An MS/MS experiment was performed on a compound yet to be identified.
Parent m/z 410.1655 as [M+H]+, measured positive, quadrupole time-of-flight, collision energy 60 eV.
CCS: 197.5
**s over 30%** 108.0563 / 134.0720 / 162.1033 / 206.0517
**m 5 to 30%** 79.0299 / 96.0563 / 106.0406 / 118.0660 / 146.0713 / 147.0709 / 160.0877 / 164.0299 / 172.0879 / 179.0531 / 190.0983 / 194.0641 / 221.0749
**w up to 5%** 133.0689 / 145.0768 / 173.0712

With [M+H]+ as the ion type, we get M = 410.1655 - 1.0073 = 409.1582.
Formula: C21H23N5O2S, +2.4 ppm, RDBE 13 (one of 139 candidates at 10 ppm).
So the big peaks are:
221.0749 C11H13N2OS+, loss of C10H11N3O
172.0879 C10H10N3+, loss of C11H14N2O2S
162.1033 C9H12N3+, loss of C12H12N2O2S
160.0877 C9H10N3+, loss of C12H14N2O2S
146.0713 C8H8N3+, loss of C13H16N2O2S
134.0720 C7H8N3+, loss of C14H16N2O2S
108.0563 C5H6N3+, loss of C16H18N2O2S
96.0563 C4H6N3+, loss of C17H18N2O2S
79.0299 C4H3N2+, loss of C17H21N3O2S
Observed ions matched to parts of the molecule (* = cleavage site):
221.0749 *Nc1nc(-c2cc(C)ccc2OC)cs1
162.1033 *C1CCN(c2ncccn2)CC1
160.0877 *C1CCN(c2ncccn2)CC1
146.0713 *CCN(CC*)c1ncccn1
Top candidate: N-[4-(2-methoxy-5-methylphenyl)-1,3-thiazol-2-yl]-1-(pyrimidin-2-yl)piperidine-4-carboxamide, C21H23N5O2S, SMILES COc1ccc(C)cc1-c1csc(NC(=O)C2CCN(c3ncccn3)CC2)n1
